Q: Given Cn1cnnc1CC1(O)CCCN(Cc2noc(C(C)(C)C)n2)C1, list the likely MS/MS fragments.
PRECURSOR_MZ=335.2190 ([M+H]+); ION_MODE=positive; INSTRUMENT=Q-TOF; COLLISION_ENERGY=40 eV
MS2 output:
m/z	intensity
98.072	0.31
112.076	1.00
148.087	0.10
166.098	0.20
178.098	0.11
191.130	0.41
209.140	0.12
234.160	0.36
